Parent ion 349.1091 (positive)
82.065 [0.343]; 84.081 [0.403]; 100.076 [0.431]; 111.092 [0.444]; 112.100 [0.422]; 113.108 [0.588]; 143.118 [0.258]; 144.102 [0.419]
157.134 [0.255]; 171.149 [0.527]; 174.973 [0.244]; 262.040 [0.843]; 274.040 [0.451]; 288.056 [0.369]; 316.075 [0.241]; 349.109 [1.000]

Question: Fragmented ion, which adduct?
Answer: [M+H]+
Question: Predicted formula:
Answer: C15H22Cl2N2O3
Question: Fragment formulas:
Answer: 262.040 C11H14Cl2NO2+, 171.149 C9H19N2O+, 113.108 C6H13N2+
Question: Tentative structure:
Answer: CN1CCN(CC(O)COc2ccc(Cl)cc2Cl)CC1CO
Question: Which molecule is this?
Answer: 1-(2,4-dichlorophenoxy)-3-[3-(hydroxymethyl)-4-methylpiperazin-1-yl]propan-2-ol
Question: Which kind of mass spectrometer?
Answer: Bruker timsTOF Pro 2
Question: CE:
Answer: 40 eV
Question: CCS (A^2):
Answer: 179.0
